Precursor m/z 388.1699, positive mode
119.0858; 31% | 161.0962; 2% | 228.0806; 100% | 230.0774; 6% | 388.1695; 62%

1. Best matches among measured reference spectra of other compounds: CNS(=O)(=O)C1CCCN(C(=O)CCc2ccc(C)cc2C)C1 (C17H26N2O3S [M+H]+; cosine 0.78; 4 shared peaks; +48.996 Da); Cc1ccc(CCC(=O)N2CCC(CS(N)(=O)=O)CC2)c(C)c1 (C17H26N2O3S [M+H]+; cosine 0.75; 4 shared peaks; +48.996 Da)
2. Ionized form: [M+H]+
3. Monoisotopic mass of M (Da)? 387.1617
4. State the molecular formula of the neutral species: C20H25N3O3S
5. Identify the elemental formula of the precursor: C20H26N3O3S+
6. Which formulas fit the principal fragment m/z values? 119.0858 C9H11+
7. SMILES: CC(C)(CC(=O)N1CCN(S(=O)(=O)c2cccnc2)CC1)c1ccccc1
8. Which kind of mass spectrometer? Bruker timsTOF Pro 2
9. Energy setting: 20 eV
10. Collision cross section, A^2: 183.0
